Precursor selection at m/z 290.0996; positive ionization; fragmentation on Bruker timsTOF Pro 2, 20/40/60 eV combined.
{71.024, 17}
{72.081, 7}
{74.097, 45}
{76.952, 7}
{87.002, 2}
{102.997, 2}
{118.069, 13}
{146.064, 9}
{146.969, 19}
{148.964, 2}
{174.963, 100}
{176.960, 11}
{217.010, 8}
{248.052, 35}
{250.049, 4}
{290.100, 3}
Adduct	[M+H]+
Candidate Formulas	C13H14F3NO3 (-0.9 ppm), C11H19N3O2S2 (+1.6 ppm), C6H11F4N7O2 (+4.5 ppm); 37 CHNOPSFCl formulas within 10 ppm
Formula	C11H19N3O2S2
Fragments	248.052 C8H14N3O2S2+, 174.963 C4H3N2O2S2+, 74.097 C4H12N+
Smiles	CCN(CC)C(=O)CSc1nnc(OC(C)C)s1
